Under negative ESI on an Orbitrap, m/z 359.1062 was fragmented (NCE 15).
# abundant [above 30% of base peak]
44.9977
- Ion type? [M+HCOO]-
- Neutral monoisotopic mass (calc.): 314.1089
- Formulas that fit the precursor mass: C11H21Cl2FN4O (+1.1 ppm), C19H19ClO2 (+2.0 ppm), C17H18N2O2S (-2.9 ppm), C17H15FN2O3 (+4.2 ppm); 28 CHNOPSFCl formulas within 5 ppm
- Proposed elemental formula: C17H18N2O2S
- State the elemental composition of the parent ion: C18H19N2O4S-
- Output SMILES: CC(Cc1cc2ccccc2o1)NC(=O)NCc1cccs1
